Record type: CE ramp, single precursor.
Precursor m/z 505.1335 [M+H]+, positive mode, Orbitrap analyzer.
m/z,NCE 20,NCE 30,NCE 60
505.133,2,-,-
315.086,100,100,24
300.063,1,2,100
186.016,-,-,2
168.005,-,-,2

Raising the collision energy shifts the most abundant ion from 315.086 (C17H15O6+) to 300.063 (C16H12O6+).
Question: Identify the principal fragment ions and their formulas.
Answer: 315.086 C17H15O6+, 300.063 C16H12O6+
Question: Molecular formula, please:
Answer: C24H24O12
Question: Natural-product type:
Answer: Shikimates and Phenylpropanoids / Flavonoids
Question: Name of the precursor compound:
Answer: Comanthosid A
Question: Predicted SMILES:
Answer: COC(=O)C1OC(Oc2cc3oc(-c4ccc(OC)cc4)cc(=O)c3c(O)c2OC)C(O)C(O)C1O
Question: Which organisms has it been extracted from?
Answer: Comanthosphace japonica
